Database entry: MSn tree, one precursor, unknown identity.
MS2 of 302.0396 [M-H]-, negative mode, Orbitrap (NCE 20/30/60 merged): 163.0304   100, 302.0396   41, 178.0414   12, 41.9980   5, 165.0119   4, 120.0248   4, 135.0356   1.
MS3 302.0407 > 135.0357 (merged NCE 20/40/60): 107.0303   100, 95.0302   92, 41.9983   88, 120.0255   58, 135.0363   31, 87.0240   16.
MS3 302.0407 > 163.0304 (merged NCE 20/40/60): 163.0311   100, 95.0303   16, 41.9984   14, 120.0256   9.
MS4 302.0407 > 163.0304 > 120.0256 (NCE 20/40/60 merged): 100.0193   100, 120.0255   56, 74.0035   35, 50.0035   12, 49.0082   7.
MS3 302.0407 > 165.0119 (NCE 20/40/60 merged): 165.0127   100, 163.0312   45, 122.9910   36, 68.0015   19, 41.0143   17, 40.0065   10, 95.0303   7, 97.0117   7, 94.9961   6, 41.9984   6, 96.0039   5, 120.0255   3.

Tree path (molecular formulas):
C14H9FN3O2S- -(C7H4FNO)-> C7H5N2OS-
{"formula": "C14H10FN3O2S", "smiles": "O=C(Nc1nnc(Cc2cccs2)o1)c1ccc(F)cc1"}
